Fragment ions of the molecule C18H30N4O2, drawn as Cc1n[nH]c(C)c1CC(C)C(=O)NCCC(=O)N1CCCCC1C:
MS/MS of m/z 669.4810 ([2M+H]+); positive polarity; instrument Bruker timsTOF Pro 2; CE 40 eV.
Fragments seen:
m/z 100.1125 : 17%, 109.0762 : 11%, 154.1227 : 7%, 171.1493 : 6%, 236.1393 : 33%, 335.2449 : 100%.
CCS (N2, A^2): 258.0
